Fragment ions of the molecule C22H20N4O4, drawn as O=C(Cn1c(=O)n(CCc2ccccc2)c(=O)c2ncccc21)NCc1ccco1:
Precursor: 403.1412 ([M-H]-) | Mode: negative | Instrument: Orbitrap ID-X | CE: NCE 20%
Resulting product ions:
403.1406:33 306.0862:3 299.0778:3 280.1080:100 278.1165:4 268.1444:3 266.0923:31 256.0718:48
